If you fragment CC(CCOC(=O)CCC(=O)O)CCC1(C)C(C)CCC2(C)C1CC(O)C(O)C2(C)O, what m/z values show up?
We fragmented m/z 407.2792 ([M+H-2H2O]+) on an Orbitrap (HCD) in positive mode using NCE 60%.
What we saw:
{55.0541,72 C4H7+; 67.0540,38 C5H7+; 69.0696,57 C5H9+; 81.0696,68 C6H9+; 83.0852,33 C6H11+; 93.0697,78 C7H9+; 95.0853,83 C7H11+; 105.0695,56 C8H9+; 107.0852,82 C8H11+; 109.1009,45 C8H13+; 119.0852,100 C9H11+; 121.1009,84 C9H13+; 133.1011,75 C10H13+; 145.1010,36 C11H13+; 159.1166,43 C12H15+}
